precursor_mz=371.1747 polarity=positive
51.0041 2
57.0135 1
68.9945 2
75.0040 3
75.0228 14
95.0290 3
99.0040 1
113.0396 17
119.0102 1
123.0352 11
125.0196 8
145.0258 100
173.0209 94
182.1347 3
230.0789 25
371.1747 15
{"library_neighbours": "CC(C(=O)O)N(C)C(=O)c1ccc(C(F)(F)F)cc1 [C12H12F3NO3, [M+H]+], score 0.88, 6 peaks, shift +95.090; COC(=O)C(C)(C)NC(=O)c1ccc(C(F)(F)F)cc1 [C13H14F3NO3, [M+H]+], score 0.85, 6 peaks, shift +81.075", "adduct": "[M+H-H2O]+", "formula": "C17H24BF3N2O4", "smiles": "CC(C)CC(NC(=O)C(C)(C)NC(=O)c1ccccc1C(F)(F)F)B(O)O", "instrument": "Orbitrap ID-X, MSn scans merged into one pseudo-MS2", "collision_energy": "stepped or merged NCE 20/30/40/60"}
